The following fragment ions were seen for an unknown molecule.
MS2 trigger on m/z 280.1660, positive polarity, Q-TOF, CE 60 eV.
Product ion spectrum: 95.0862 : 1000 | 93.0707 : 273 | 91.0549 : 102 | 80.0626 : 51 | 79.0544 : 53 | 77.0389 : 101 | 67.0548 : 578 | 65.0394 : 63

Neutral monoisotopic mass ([M+H]+): 280.1660 - 1.0073 = 279.1587 Da
Mass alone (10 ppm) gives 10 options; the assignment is C14H21N3O3, error +1.5 ppm, RDBE 6.
Major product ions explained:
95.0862 C7H11+, loss of C7H11N3O3
93.0707 C7H9+, loss of C7H13N3O3
91.0549 C7H7+, loss of C7H15N3O3
79.0544 C6H7+, loss of C8H15N3O3
77.0389 C6H5+, loss of C8H17N3O3
67.0548 C5H7+, loss of C9H15N3O3
65.0394 C5H5+, loss of C9H17N3O3
Observed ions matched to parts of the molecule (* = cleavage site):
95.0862 *CCC1(*)CCCC1
93.0707 *CCC1(*)CCCC1
79.0544 *CC1(*)CCCC1
67.0548 *C1(*)CCCC1
Formula C14H21N3O3 - structure COCCC1(C(=O)Nc2nccn(C)c2=O)CCCC1.
